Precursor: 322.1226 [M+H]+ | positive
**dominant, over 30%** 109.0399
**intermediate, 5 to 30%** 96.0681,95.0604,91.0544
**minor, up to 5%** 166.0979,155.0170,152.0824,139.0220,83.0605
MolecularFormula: C15H19N3O3S. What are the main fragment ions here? 166.0979 C8H12N3O+, 109.0399 C5H5N2O+, 91.0544 C7H7+, 83.0605 C4H7N2+. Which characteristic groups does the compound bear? amide; sulfone; benzene ring; pyrazole. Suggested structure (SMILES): Cn1nccc1C(=O)NC(C)CS(=O)(=O)c1ccc(C)cc1. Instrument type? Bruker timsTOF Pro 2. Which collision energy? 40 eV. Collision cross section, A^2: 178.3.
